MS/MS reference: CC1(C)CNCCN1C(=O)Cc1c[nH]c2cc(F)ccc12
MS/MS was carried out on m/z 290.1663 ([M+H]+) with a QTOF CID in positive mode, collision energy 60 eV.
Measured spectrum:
mz,intensity,formula
148.056,100,C9H7FN+
101.039,18,
128.050,15,
146.041,6,C9H5FN+
121.046,4,
75.023,3,
